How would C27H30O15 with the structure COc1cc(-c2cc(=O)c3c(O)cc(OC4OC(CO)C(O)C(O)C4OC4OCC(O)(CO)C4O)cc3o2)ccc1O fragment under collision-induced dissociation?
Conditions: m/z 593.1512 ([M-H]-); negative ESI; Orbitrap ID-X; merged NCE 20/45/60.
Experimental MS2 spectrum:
(299.0557,100) = C16H11O6-
(284.0317,59) = C15H8O6-
(593.1510,6) = C27H29O15-
(283.0238,5) = C15H7O6-
(255.0290,4) = C14H7O5-
(285.0399,3) = C15H9O6-
(298.0478,3) = C16H10O6-
(297.0397,3) = C16H9O6-
